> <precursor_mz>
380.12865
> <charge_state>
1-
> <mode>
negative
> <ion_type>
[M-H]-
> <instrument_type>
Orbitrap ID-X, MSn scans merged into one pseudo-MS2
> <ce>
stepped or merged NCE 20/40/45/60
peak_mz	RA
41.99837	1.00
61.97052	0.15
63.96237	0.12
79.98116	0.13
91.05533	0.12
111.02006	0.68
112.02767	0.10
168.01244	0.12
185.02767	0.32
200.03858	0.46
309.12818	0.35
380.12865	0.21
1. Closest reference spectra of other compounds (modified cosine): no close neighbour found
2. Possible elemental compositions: C17H23N3O5S (+0.2 ppm), C15H25F2N3O2S2 (+0.8 ppm), C14H24FN3O6S (-2.8 ppm), C18H19N7OS (-3.3 ppm), C20H22F3NOS (-3.9 ppm); 59 CHNOPSFCl formulas within 5 ppm
3. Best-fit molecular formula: C17H23N3O5S
4. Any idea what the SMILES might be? COCc1ccccc1S(=O)(=O)N1CCC(C2(C)NC(=O)NC2=O)CC1
